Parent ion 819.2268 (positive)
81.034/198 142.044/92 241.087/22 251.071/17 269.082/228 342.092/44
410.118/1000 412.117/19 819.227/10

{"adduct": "[2M+H]+", "formula": "C21H19N3O4S", "smiles": "Cc1c(O)ccc2c(CSc3nnc(C4CC4)n3Cc3ccco3)cc(=O)oc12", "instrument": "Bruker timsTOF Pro 2", "collision_energy": "20/40/60 eV combined", "ccs": "268.3"}
